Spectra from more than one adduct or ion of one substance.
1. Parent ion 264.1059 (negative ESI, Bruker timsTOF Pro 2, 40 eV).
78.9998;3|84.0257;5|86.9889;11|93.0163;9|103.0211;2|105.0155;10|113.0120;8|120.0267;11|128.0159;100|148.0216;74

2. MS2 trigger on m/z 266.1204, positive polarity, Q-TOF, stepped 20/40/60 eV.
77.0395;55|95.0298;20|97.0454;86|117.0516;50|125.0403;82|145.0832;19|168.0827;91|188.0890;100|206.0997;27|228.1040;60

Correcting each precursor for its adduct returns 265.1132 from 264.1059 as [M-H]-, 265.1131 from 266.1204 as [M+H]+.
Formula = C11H17F2NO4
Fragments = from the [M+H]+ precursor, 206.0997 C9H14F2NO2+, 188.0890 C9H12F2NO+, 168.0827 C6H12F2NO2+, 117.0516 C6H7F2+, 95.0298 C3H5F2O+
Smiles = COC(=O)C(C)NC(=O)C(F)(F)C1(O)CCCC1
Name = methyl (2S)-2-[2,2-difluoro-2-(1-hydroxycyclopentyl)acetamido]propanoate
